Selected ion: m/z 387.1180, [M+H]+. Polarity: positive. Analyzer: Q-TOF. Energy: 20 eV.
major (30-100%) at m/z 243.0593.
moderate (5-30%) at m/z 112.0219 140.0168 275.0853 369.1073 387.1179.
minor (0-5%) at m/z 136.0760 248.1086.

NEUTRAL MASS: 386.1100
FRAGMENTS: 275.0853 C14H15N2O2S+, 140.0168 C6H6NOS+, 112.0219 C5H6NS+
FORMULA: C20H19FN2O3S
GROUPS: amide, methoxy, benzene ring, thiazole, aryl fluoride
SMILES: COc1ccc(COc2cccc(F)c2)cc1NC(=O)Cc1csc(C)n1
